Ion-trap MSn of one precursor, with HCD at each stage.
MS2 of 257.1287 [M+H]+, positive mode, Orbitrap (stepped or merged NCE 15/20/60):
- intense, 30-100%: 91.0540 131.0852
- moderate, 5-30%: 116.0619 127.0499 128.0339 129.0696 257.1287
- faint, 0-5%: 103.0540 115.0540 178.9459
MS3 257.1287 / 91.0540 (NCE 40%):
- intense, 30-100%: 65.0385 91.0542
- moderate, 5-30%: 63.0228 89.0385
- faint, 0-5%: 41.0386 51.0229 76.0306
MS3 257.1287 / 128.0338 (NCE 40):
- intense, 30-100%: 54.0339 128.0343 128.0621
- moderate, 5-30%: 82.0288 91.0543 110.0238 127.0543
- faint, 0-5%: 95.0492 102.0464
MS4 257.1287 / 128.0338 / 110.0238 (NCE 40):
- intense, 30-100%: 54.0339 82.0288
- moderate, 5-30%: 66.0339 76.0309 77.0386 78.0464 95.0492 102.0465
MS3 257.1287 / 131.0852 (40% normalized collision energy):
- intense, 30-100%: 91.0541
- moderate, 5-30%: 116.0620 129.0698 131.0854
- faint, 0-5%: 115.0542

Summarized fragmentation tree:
C15H17N2O2+, minus C8H10N2O2 gives C7H7+
C15H17N2O2+, minus C5H6N2O2 gives C10H11+
1. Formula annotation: C15H16N2O2
2. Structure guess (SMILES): o1cc(C(=O)NC2CC(c3ccccc3)C2)nc1C
